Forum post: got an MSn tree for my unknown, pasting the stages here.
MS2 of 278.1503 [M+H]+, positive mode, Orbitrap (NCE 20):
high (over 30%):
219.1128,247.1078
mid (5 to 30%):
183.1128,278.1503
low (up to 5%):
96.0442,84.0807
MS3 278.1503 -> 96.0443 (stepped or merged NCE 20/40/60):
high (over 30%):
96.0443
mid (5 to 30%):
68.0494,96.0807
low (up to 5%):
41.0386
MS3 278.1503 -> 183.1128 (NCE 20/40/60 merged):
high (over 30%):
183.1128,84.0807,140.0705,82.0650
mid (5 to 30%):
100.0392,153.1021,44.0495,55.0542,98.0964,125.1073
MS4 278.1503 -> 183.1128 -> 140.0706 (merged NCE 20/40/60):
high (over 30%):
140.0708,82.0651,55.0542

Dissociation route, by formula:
C14H20N3O3+ -(C9H14N2O2)-> C5H6NO+
C14H20N3O3+ -(C5H5NO)-> C9H15N2O2+ -(C2H5N)-> C7H10NO2+
1. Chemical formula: C14H19N3O3
2. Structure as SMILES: CNC(=O)C1CCCCN1C(=O)COc1cccnc1
